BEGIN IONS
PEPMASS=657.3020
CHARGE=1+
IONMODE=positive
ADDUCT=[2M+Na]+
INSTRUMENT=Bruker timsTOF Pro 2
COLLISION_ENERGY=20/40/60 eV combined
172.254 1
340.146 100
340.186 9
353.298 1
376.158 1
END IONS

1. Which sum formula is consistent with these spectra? C17H23N3OS
2. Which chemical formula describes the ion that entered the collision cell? C34H46N6NaO2S2+
3. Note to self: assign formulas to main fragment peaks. 340.146 C17H23N3NaOS+
